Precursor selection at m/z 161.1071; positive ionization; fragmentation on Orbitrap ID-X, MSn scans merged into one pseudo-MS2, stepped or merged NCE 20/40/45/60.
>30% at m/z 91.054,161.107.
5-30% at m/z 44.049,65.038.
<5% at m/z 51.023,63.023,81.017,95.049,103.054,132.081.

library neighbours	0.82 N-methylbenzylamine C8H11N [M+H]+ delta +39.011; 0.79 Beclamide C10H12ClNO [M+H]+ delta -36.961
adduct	[M+H]+
formula	C10H12N2
class	Benzenoids > Benzene and substituted derivatives
smiles	c1ccc(CC2=NCCN2)cc1
